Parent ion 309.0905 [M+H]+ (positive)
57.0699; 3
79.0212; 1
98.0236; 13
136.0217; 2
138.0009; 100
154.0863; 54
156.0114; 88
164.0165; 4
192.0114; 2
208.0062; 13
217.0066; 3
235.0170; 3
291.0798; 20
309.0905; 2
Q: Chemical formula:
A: C14H16N2O4S
Q: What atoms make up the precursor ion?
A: C14H17N2O4S+
Q: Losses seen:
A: H2O (water) to 291.0798
Q: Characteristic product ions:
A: 57.0699 = butyl cation
Q: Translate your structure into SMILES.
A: CCCCN1C(=O)CC(Sc2ncccc2C(=O)O)C1=O
Q: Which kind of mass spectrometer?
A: Orbitrap ID-X
Q: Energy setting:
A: NCE 30%
